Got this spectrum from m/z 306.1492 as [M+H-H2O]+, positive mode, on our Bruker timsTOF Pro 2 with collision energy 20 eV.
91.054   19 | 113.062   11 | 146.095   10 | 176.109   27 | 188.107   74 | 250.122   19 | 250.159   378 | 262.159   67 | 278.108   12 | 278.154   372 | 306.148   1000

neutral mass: 323.1521
formula: C20H21NO3
neutral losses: CO (carbon monoxide) to 278.154; CO2 (carbon dioxide) to 262.159
smiles: CCN(C(=O)C1Cc2ccccc2C(=O)O1)c1cc(C)ccc1C
